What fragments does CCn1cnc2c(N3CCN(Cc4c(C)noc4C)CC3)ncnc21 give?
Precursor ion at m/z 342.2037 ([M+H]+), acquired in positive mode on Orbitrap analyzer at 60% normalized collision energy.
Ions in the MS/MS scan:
43.0179 53
68.0493 999
110.0598 248
136.0616 22
162.0773 47
164.0930 59
190.1086 209
233.1509 39
